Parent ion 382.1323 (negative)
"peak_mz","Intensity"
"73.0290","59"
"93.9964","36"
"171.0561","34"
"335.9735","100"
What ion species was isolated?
[M+Cl]-
Monoisotopic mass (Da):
347.1634
Which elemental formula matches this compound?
C21H21N3O2
Proposed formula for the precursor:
C21H21ClN3O2-
Fragmentation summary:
171.0561 C10H7N2O-
What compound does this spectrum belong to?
N-[(1H-indol-7-yl)methyl]-3H-spiro[2-benzofuran-1,3'-pyrrolidine]-1'-carboxamide
Elucidated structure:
O=C(NCc1cccc2cc[nH]c12)N1CCC2(C1)OCc1ccccc12
Instrument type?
Orbitrap ID-X
Collision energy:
NCE 20
